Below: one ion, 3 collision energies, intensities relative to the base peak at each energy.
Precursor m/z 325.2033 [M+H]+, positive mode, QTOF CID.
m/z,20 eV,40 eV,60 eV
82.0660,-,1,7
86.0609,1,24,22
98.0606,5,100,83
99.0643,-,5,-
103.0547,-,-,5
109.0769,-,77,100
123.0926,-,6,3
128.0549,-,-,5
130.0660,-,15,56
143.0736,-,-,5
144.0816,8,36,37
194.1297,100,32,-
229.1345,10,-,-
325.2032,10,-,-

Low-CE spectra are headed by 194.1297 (C10H16N3O+); high-CE spectra are headed by 109.0769 (C6H9N2+).
1. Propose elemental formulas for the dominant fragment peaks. 194.1297 C10H16N3O+, 144.0816 C10H10N+, 130.0660 C9H8N+, 109.0769 C6H9N2+, 98.0606 C5H8NO+, 86.0609 C4H8NO+
2. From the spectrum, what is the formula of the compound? C19H24N4O
3. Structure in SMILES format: Cn1nccc1CCN1CCOCC1Cc1c[nH]c2ccccc12
